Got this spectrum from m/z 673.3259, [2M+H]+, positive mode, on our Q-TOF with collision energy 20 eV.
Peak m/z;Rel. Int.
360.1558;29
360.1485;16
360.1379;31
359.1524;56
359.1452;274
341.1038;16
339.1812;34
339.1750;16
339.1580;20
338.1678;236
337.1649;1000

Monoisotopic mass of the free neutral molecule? 336.1586. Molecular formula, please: C19H20N4O2. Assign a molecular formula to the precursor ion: C38H41N8O4+. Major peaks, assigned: 337.1649 C19H21N4O2+. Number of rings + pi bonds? 12.
